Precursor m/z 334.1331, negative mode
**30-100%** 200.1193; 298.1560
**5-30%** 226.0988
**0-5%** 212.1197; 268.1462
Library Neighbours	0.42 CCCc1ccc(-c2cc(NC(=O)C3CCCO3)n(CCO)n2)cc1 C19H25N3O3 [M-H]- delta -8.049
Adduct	[M+Cl]-
Formula	C17H21N3O2
Fragments	298.1560 C17H20N3O2-; 268.1462 C16H18N3O-; 226.0988 C13H12N3O-; 200.1193 C12H14N3-
Smiles	Cc1cc(C)c(-c2cc(NC(=O)C3CCOC3)n[nH]2)cc1C
Name	N-[3-(2,4,5-trimethylphenyl)-1H-pyrazol-5-yl]oxolane-3-carboxamide
Instrument	Orbitrap ID-X
Collision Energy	NCE 15/20/60 merged
